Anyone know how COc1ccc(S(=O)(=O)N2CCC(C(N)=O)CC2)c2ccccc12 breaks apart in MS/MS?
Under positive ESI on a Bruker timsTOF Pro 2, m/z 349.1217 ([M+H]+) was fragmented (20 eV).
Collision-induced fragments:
72.0810  3 (C4H10N+); 82.0652  3 (C5H8N+); 111.0920  10 (C6H11N2+); 127.0876  2 (C6H11N2O+); 157.0657  17 (C11H9O+); 163.0541  5; 173.0604  19; 191.0493  32; 193.0470  2; 221.0277  100 (C11H9O3S+); 223.0249  7; 304.1008  40 (C16H18NO3S+); 306.1004  4; 332.0956  56 (C17H18NO4S+); 334.0952  6; 349.1221  23 (C17H21N2O4S+).
